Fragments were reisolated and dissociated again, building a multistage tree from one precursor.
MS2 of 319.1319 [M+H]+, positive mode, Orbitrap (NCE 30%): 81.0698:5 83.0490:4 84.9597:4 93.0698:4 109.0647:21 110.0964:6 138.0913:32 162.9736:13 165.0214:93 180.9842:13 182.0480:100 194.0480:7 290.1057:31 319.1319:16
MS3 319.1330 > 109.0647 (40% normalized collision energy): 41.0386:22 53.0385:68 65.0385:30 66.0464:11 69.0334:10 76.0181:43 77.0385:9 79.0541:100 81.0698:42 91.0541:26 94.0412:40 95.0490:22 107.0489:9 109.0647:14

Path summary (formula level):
C16H20ClN4O+ -(C9H11ClN4)-> C7H9O+
1. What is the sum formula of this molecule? C16H19ClN4O
2. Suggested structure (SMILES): O=C(NCc1cn2cc(Cl)ccc2n1)C1CC12CCNCC2
